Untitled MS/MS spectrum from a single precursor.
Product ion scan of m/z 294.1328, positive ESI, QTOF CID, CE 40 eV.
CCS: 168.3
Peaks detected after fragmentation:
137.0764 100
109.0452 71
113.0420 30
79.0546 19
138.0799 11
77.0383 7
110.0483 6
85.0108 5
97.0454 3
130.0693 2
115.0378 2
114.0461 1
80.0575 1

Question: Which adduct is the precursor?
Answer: [M+H-H2O]+
Question: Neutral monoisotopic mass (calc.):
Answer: 311.1355
Question: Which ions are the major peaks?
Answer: 137.0764 C9H10F+; 113.0420 C6H9S+; 109.0452 C7H6F+
Question: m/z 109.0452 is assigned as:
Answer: C7H6F+
Question: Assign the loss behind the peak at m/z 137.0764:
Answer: C7H11NOS
Question: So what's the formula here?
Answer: C16H22FNO2S
Question: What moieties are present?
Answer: amide; alcohol; thioether; benzene ring; aryl fluoride
Question: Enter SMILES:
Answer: CC(C)(C(=O)NCC1(O)CCSCC1)c1cccc(F)c1
